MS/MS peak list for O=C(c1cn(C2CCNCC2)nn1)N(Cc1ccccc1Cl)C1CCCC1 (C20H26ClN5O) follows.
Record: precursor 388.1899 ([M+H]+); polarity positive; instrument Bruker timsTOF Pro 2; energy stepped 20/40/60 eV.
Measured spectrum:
82.066 126 C5H8N+
84.082 513 C5H10N+
89.039 48 C7H5+
99.000 24
125.016 999 C7H6Cl+
132.081 22 C9H10N+
158.061 39 C10H8NO+
226.123 51
237.055 57 C10H10ClN4O+
263.096 101
277.112 34
279.127 60
305.119 702 C15H18ClN4O+
320.129 248 C15H19ClN5O+
324.207 31
388.191 507 C20H27ClN5O+
